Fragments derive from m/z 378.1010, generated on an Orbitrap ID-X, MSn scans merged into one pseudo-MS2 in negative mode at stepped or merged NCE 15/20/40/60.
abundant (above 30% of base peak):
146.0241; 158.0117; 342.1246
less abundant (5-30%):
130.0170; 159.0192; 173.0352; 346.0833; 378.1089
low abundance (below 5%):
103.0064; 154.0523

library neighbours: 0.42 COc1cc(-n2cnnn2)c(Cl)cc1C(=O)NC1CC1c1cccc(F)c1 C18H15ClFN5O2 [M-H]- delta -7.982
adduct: [M+Cl]-
formula: C21H17N3O2
fragments: 342.1246 C21H16N3O2-; 146.0241 C8H4NO2-
groups: imide, nitrile, benzene ring, indole
smiles: c1cccc2c1C(=O)N(CCCCc1c[nH]c3ccc(C#N)cc13)C2=O
